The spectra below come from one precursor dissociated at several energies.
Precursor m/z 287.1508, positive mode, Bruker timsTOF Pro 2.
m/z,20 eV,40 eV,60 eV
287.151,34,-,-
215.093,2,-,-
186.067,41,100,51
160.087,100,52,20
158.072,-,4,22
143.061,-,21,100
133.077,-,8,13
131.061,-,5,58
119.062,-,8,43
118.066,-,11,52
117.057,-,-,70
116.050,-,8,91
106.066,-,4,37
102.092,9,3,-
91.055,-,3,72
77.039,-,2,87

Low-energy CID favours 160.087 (C9H10N3+), whereas high-energy CID favours 143.061 (C9H7N2+).
{"adduct": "[M+H]+", "fragments": "186.067 C10H8N3O+, 160.087 C9H10N3+, 158.072 C9H8N3+, 143.061 C9H7N2+, 77.039 C6H5+", "formula": "C15H18N4O2", "smiles": "O=C(NCC1CCOC1)Nc1ccn(-c2ccccc2)n1"}
